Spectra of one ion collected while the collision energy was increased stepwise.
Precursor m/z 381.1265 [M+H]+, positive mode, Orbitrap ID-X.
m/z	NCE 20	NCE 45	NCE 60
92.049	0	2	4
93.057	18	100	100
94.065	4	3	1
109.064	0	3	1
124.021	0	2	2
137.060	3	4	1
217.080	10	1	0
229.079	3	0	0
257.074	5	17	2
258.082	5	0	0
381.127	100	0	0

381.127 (C21H21N2O3S+) is most intense at low collision energy but is overtaken by 93.057 (C6H7N+) at high collision energy.
Fragments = 257.074 C14H13N2OS+, 217.080 C12H13N2S+, 93.057 C6H7N+
Formula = C21H20N2O3S
Smiles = COc1ccc(OCC(=O)Nc2ccc(SCc3cccnc3)cc2)cc1
